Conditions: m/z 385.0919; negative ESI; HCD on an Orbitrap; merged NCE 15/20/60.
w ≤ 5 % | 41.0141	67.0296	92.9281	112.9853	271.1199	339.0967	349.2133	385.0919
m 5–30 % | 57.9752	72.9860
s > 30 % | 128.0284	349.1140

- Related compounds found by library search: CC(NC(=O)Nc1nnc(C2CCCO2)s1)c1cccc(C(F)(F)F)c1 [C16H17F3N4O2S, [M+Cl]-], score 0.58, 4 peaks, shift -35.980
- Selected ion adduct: [M+Cl]-
- what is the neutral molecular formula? C16H19FN4O2S
- Ion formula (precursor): C16H19ClFN4O2S-
- Fragment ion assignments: 349.1140 C16H18FN4O2S-
- Losses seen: ClH (hydrogen chloride) to 349.1140
- Proposed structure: CCc1nnc(NC(=O)NC2(c3ccc(F)cc3)CCOCC2)s1
- Compound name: 3-(5-ethyl-1,3,4-thiadiazol-2-yl)-1-[4-(4-fluorophenyl)oxan-4-yl]urea
